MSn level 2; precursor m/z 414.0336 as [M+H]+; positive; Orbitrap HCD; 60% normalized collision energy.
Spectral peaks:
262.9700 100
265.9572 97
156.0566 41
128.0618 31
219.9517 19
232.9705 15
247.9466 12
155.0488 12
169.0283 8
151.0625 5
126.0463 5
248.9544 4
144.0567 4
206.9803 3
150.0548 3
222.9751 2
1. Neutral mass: 413.0263
2. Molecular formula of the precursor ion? C20H17BrNO4+
3. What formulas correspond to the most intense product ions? 262.9700 C12H8BrO2+; 156.0566 C11H8O+; 128.0618 C10H8+
4. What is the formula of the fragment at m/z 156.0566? C11H8O+
5. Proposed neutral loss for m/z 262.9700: C8H9NO2
6. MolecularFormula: C20H16BrNO4
7. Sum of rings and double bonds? 13
8. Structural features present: amide, methoxy, benzene ring, aryl bromide
9. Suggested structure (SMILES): COc1c(C(=O)Nc2ccc3c(c2)OCCO3)cc2ccccc2c1Br
